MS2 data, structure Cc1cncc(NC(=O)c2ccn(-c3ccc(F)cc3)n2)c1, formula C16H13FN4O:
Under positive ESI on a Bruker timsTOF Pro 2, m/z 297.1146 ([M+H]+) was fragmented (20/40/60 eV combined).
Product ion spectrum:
80.0507 = 0.03
95.0297 = 0.04 C6H4F+
107.0613 = 0.02
109.0455 = 0.06 C7H6F+
110.0595 = 0.04
116.0501 = 0.02
119.0249 = 0.02 C6H3N2O+
134.0414 = 0.06
135.0558 = 0.54 C7H7N2O+
160.0440 = 0.02 C9H5FN2+
163.0673 = 0.24 C9H8FN2+
189.0466 = 0.16 C10H6FN2O+
297.1156 = 1.00 C16H14FN4O+
